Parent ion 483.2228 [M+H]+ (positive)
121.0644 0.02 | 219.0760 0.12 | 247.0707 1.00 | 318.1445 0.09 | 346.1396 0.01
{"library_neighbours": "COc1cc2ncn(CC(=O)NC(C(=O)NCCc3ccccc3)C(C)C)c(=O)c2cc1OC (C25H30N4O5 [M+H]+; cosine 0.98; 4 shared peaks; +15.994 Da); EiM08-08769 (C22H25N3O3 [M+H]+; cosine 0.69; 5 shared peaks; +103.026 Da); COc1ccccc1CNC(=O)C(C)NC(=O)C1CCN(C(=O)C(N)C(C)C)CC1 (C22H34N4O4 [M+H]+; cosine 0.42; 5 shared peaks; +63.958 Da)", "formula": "C25H30N4O6", "precursor_ion": "C25H31N4O6+", "fragments": "318.1445 C16H20N3O4+, 247.0707 C12H11N2O4+, 219.0760 C11H11N2O3+", "groups": "amide; phenol; methoxy; benzene ring; pyrimidine", "smiles": "COc1cc2ncn(CC(=O)NC(C(=O)NCCc3ccc(O)cc3)C(C)C)c(=O)c2cc1OC", "instrument": "Orbitrap ID-X", "collision_energy": "30% (normalized)"}
